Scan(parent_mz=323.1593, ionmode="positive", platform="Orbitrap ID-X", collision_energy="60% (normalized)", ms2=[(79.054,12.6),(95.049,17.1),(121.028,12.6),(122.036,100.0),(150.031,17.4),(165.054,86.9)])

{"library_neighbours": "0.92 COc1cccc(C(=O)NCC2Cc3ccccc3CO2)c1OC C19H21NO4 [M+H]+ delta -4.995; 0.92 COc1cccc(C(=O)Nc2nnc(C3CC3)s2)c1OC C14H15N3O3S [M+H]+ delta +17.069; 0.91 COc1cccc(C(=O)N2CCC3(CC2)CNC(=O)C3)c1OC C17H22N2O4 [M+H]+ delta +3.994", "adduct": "[M+H]+", "neutral_mass": "322.1529", "candidate_formulas": "C11H22F4N2O4 (+1.4 ppm), C17H23FN2OS (+1.6 ppm), C14H24F2N2O2S (-2.0 ppm), C16H22N2O5 (-2.6 ppm), C7H21F3N8OS (+2.8 ppm); 17 CHNOPSFCl formulas within 5 ppm", "formula": "C16H22N2O5", "smiles": "COc1cccc(C(=O)N2CCN(C(C)C(=O)O)CC2)c1OC"}
